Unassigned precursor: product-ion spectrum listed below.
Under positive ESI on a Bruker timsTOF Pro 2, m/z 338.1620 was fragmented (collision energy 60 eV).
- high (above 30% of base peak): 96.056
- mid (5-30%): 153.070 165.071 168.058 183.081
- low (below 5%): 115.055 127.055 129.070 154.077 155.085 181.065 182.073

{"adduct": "[M+H]+", "neutral_mass": "337.1539", "formula": "C18H19N5O2", "smiles": "CC(NC(=O)NCc1cccc(Oc2ccccc2)c1)c1nc[nH]n1", "name": "1-[(3-phenoxyphenyl)methyl]-3-[1-(1H-1,2,4-triazol-3-yl)ethyl]urea"}
